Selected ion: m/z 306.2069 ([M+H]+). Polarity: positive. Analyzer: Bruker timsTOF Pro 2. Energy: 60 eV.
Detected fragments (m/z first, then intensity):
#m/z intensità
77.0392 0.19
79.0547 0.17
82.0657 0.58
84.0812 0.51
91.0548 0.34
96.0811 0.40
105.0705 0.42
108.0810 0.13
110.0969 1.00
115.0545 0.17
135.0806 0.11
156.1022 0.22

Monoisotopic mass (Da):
305.1991
Precursor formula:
C18H28NO3+
Key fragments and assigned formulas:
110.0969 C7H12N+, 105.0705 C8H9+, 96.0811 C6H10N+, 84.0812 C5H10N+, 82.0657 C5H8N+
m/z 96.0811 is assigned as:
C6H10N+
What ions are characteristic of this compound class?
91.0548 = benzyl/tropylium; 84.0812 = tetrahydropyridinium (piperidine type); 77.0392 = phenyl
Based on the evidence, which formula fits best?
C18H27NO3
Functional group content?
carboxylic acid; tertiary amine; benzene ring; piperidine
Identify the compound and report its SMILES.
Cc1cc(OCCN2CCCC(C(=O)O)C2)ccc1C(C)C
What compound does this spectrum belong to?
1-{2-[3-methyl-4-(propan-2-yl)phenoxy]ethyl}piperidine-3-carboxylic acid
